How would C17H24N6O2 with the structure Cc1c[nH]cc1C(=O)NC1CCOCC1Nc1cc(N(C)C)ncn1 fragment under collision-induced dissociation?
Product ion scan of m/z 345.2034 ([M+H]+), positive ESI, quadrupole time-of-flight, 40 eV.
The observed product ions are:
s (over 30%): [238.167 [C11H20N5O+], 108.045 [C6H6NO+], 221.141 [C11H17N4O+]]
m (5 to 30%): [191.130 [C10H15N4+], 139.099 [C6H11N4+], 327.194 [C17H23N6O+], 166.099 [C8H12N3O+], 151.099 [C7H11N4+]]
